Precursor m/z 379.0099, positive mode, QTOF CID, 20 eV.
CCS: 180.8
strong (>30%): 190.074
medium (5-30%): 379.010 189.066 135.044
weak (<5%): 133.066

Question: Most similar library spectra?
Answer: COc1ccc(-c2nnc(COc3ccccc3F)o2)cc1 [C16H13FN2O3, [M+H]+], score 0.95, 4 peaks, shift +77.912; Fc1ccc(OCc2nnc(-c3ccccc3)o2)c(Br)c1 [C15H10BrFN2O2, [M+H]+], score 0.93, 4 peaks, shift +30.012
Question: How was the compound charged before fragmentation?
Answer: [M+H]+
Question: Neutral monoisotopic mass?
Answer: 378.0015
Question: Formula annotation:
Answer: C16H12BrFN2O3
Question: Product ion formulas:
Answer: 189.066 C10H9N2O2+
Question: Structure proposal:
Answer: c1(OC)ccc(-c2nnc(COc3ccc(Br)cc3F)o2)cc1
Question: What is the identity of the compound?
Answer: 2-[(4-bromo-2-fluorophenoxy)methyl]-5-(4-methoxyphenyl)-1,3,4-oxadiazole
